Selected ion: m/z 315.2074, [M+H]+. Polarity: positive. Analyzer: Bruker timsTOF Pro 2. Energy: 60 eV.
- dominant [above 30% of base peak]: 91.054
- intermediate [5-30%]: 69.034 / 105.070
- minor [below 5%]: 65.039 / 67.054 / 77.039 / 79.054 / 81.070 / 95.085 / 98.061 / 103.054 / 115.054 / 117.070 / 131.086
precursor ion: C19H27N2O2+
formula: C19H26N2O2
rdbe: 8
groups: amide, benzene ring
smiles: O=C(CNC(=O)C1CC1)NC1CCCCC1Cc1ccccc1
